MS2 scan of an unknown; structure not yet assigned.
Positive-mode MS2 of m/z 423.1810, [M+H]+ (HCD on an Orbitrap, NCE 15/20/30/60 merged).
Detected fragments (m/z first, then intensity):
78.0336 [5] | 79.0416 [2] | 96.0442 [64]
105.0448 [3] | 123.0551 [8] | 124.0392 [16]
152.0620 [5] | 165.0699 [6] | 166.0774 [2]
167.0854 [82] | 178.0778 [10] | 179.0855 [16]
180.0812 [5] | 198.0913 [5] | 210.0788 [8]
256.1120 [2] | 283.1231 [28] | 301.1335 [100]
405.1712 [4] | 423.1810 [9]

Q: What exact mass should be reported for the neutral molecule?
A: 422.1743
Q: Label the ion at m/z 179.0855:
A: C14H11+
Q: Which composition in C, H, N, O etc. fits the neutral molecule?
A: C26H22N4O2
Q: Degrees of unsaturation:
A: 18
Q: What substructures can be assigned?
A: amide; benzene ring; pyridine
Q: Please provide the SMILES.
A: c1(C(=O)NC(c2ccccc2)C(NC(=O)c2ccccn2)c2ccccc2)ccccn1
